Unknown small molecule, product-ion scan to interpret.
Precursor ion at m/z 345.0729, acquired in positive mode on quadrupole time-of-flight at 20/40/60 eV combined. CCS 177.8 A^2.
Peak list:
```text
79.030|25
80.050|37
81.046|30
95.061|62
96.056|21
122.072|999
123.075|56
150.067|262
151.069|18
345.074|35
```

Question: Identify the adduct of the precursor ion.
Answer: [M+H]+
Question: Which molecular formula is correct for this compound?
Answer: C14H12ClF3N4O
Question: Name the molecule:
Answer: N-[4-chloro-3-(trifluoromethyl)phenyl]-2-[methyl(pyrimidin-2-yl)amino]acetamide
Question: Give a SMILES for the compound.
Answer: CN(CC(=O)Nc1ccc(Cl)c(C(F)(F)F)c1)c1ncccn1
